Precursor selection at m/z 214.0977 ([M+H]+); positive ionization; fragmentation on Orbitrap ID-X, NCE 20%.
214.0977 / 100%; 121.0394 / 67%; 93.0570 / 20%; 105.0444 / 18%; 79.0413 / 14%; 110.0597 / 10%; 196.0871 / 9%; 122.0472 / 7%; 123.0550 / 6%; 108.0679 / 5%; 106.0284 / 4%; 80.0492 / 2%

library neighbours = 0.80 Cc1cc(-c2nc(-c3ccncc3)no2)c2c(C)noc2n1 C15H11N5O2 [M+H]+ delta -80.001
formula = C12H11N3O
fragments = 121.0394 C6H5N2O+, 105.0444 C6H5N2+, 93.0570 C6H7N+
smiles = O=C(NNc1ccccc1)c1ccncc1
